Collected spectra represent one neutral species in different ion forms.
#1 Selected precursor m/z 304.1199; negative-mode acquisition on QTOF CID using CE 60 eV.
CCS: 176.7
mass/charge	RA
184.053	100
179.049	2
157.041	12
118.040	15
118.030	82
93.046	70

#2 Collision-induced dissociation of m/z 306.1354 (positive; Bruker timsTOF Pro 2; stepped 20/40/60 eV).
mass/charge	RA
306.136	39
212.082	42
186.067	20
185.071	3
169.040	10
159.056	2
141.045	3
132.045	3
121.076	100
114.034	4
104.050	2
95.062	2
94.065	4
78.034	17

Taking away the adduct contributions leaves 305.1272 from 304.1199 as [M-H]-, 305.1281 from 306.1354 as [M+H]+.
{"formula": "C17H15N5O", "fragments": "from the [M+H]+ precursor, 212.082 C12H10N3O+, 186.067 C10H8N3O+, 169.040 C10H5N2O+, 121.076 C7H9N2+, 78.034 C5H4N+", "smiles": "c1ccc(NCCNc2ncnc3c2oc2ccccc23)nc1"}
